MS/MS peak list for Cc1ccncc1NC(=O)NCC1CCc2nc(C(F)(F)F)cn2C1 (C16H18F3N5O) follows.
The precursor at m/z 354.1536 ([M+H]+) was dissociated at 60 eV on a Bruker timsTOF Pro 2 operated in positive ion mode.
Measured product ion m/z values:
135.0563 / 100 C7H7N2O+; 107.0611 / 30; 109.0769 / 22
226.0792 / 19 C10H10F2N3O+; 183.0733 / 13 C9H9F2N2+; 163.0669 / 11 C9H8FN2+
92.0502 / 9; 168.0499 / 8; 246.0843 / 8 C10H11F3N3O+
149.0326 / 5 C5H4F3N2+; 80.0495 / 5 C5H6N+; 189.0641 / 5 C8H8F3N2+
